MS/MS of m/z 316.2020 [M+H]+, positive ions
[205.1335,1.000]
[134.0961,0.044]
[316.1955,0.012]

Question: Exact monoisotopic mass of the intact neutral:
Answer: 315.1947
Question: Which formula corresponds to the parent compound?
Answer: C18H25N3O2
Question: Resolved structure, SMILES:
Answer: Cc1ccc(N2CCC(NC(=O)NC3CCCC3)C2=O)cc1C
Question: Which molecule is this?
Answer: 1-CYCLOPENTYL-3-[1-(3,4-DIMETHYLPHENYL)-2-OXOPYRROLIDIN-3-YL]UREA
Question: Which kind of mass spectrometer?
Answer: Orbitrap ID-X
Question: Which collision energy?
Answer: NCE 15
